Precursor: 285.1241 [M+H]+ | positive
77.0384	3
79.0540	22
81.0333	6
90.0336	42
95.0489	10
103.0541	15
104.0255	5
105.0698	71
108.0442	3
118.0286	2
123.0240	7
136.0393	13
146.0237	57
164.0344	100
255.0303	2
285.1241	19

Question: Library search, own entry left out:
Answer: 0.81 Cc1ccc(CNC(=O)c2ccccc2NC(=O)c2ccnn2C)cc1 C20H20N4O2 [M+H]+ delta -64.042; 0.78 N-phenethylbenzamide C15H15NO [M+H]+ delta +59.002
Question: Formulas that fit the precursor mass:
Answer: C13H17FN2O4 (-1.4 ppm), C7H18FN6O3P (+2.2 ppm), C16H16N2O3 (+2.6 ppm), C13H23ClF2S (-3.1 ppm), C15H21ClO3 (-3.9 ppm); 14 CHNOPSFCl formulas within 5 ppm
Question: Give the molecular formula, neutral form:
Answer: C16H16N2O3
Question: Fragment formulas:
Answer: 164.0344 C8H6NO3+; 146.0237 C8H4NO2+; 105.0698 C8H9+
Question: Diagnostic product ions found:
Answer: 77.0384 = phenyl
Question: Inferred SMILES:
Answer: O=C(NO)c1cccc(C(=O)NCCc2ccccc2)c1
Question: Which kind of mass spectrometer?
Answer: Orbitrap ID-X
Question: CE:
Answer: stepped or merged NCE 20/30/60
